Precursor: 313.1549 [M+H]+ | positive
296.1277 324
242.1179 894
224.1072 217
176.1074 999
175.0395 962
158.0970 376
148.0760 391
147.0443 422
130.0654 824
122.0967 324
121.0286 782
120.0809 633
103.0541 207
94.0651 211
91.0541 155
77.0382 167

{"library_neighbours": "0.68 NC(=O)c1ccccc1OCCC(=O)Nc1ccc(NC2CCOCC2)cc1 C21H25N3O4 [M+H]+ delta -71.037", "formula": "C18H20N2O3", "smiles": "CCc1ccccc1NC(=O)CCOc1ccccc1C(N)=O", "name": "2-{2-[(2-ethylphenyl)carbamoyl]ethoxy}benzamide", "instrument": "Bruker timsTOF Pro 2", "collision_energy": "stepped 20/40/60 eV", "ccs": "174.1"}
